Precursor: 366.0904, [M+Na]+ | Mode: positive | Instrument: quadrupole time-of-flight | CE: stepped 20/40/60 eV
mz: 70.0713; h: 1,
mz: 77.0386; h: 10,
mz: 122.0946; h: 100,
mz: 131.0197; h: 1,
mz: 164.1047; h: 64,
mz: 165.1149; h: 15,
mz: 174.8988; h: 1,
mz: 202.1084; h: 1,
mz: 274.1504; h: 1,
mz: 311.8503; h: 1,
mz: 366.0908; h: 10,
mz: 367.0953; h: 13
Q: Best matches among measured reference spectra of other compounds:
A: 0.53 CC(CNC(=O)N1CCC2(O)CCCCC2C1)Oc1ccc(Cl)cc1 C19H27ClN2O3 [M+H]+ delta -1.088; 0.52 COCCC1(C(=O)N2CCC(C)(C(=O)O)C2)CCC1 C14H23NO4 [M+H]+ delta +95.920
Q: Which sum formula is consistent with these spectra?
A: C16H22ClNO3S
Q: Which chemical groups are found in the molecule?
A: amide; sulfone; benzene ring; piperidine; aryl chloride
Q: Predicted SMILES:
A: CC1CCN(C(=O)CS(=O)(=O)C(C)c2ccc(Cl)cc2)CC1
